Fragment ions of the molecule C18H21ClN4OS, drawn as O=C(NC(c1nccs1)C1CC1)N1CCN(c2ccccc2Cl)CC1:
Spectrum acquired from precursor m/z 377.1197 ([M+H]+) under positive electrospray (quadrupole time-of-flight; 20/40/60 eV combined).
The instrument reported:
peaks = {
    98.006: 4,
    105.058: 2,
    118.065: 2,
    119.073: 3,
    123.014: 23,
    136.022: 25,
    138.038: 100,
    154.042: 12,
    181.044: 31,
    197.085: 57,
    223.063: 3,
    377.121: 6
}
Ion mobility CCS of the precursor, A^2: 191.9
